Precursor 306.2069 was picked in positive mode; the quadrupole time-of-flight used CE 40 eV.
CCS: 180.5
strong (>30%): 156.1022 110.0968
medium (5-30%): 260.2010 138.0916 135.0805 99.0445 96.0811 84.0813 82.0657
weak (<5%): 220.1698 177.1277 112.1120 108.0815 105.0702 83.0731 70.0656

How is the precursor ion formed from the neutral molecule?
[M+H]+
Composition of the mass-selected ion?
C18H28NO3+
Product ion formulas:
260.2010 C17H26NO+; 156.1022 C8H14NO2+; 135.0805 C9H11O+; 110.0968 C7H12N+; 99.0445 C5H7O2+; 96.0811 C6H10N+; 84.0813 C5H10N+; 82.0657 C5H8N+
Write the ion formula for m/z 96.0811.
C6H10N+
Neutral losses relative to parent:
CH2O2 (formic acid (or H2O + CO)) to 260.2010
Do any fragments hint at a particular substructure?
84.0813 = tetrahydropyridinium (piperidine type)
Formula:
C18H27NO3
What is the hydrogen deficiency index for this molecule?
6
Identify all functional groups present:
carboxylic acid; tertiary amine; benzene ring; piperidine
Translate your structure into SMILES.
Cc1cc(OCCN2CCCC(C(=O)O)C2)ccc1C(C)C
